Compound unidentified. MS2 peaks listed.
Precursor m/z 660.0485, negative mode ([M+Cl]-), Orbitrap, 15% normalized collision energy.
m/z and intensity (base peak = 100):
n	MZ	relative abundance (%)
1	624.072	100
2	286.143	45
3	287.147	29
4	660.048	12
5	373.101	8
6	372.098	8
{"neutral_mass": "625.0815", "precursor_ion": "C26H17Cl2F9N3O3-", "fragments": "624.072 C26H16ClF9N3O3-", "neutral_losses": "ClH (hydrogen chloride) to 624.072", "formula": "C26H17ClF9N3O3", "rdbe": "15", "class": "Naphthalenes / Naphthalenecarboxylic acids and derivatives", "groups": "amide; benzene ring; trifluoromethyl; aryl chloride", "name": "Afoxolaner", "smiles": "O1N=C(c2ccc(C(=O)NCC(=O)NCC(F)(F)F)c3ccccc23)CC1(c1cc(Cl)cc(C(F)(F)F)c1)C(F)(F)F"}
